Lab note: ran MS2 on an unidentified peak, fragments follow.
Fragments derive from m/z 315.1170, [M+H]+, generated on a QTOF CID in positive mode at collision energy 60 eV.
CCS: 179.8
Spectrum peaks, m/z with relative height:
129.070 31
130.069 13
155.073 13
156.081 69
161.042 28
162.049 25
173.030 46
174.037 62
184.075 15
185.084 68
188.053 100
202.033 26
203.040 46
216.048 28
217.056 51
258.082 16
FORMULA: C17H18N2O2S
SMILES: Cc1sc(C2CCCO2)nc1-c1ccc2c(c1)CC(=O)N2C
